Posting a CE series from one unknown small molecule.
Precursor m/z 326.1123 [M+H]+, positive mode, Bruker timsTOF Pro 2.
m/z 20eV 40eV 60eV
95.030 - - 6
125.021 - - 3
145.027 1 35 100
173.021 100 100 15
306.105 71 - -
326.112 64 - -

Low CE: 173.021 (C8H4F3O+) most intense. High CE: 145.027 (C7H4F3+) most intense.
FRAGMENTS	306.105 C15H14F2N3O2+, 173.021 C8H4F3O+, 145.027 C7H4F3+
FORMULA	C15H14F3N3O2
NAME	3-methyl-5-{1-[2-(trifluoromethyl)benzoyl]pyrrolidin-3-yl}-1,2,4-oxadiazole
SMILES	Cc1noc(C2CCN(C(=O)c3ccccc3C(F)(F)F)C2)n1
